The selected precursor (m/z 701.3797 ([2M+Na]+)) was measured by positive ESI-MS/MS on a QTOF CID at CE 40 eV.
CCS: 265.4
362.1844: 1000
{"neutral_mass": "339.1947", "formula": "C20H25N3O2", "fragments": "362.1844 C20H25N3NaO2+"}
